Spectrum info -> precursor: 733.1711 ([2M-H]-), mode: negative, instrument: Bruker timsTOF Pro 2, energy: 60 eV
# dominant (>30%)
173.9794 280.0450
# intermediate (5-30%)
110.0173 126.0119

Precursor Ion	C34H35F2N2O10S2-
Fragments	280.0450 C13H11FNO3S-; 173.9794 C6H3FO3S-; 110.0173 C6H3FO-
Formula	C17H18FNO5S
Smiles	CN(c1ccccc1)S(=O)(=O)c1ccc(OCCCC(=O)O)c(F)c1
